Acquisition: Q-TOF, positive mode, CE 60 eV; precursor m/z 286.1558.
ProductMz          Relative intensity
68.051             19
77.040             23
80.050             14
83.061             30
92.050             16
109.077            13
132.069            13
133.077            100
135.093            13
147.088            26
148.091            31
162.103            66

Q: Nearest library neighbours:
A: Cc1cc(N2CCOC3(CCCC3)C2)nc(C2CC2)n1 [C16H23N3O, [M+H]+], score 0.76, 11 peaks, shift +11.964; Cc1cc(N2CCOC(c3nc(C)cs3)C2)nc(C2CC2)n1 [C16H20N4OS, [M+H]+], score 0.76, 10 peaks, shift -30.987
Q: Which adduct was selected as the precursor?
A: [M+H]+
Q: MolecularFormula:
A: C16H19N3O2
Q: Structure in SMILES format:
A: Cc1cc(N2CCOC(c3ccco3)C2)nc(C2CC2)n1
Q: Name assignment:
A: 4-(2-cyclopropyl-6-methylpyrimidin-4-yl)-2-(furan-2-yl)morpholine
